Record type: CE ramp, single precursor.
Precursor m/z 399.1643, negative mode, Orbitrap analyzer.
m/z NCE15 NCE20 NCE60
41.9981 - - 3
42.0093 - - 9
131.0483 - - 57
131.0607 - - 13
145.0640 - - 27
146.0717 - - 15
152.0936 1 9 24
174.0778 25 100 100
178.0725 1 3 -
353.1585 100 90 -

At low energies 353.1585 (C15H17N10O-) dominates the spectrum; 174.0778 (C8H8N5-) does so at high energies.
1. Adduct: [M+HCOO]-
2. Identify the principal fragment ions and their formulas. 353.1585 C15H17N10O-; 174.0778 C8H8N5-; 152.0936 C6H10N5-; 131.0607 C8H7N2-
3. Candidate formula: C15H18N10O
4. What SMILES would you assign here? Cc1nnnn1-c1cccc(NC(=O)NC2CCc3nnnn3CC2)c1
